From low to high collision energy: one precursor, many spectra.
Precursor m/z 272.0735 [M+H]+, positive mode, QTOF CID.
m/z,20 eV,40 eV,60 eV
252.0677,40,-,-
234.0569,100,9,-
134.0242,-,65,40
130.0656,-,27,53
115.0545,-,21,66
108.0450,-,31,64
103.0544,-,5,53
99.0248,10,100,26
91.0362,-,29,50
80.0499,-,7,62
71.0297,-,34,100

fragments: 252.0677 C12H11FNO4+, 134.0242 C7H4NO2+, 80.0499 C5H6N+, 71.0297 C4H4F+
formula: C12H11F2NO4
smiles: O=C(O)c1cc(NC(=O)C2CC(F)(F)C2)ccc1O
name: 5-(3,3-difluorocyclobutaneamido)-2-hydroxybenzoic acid
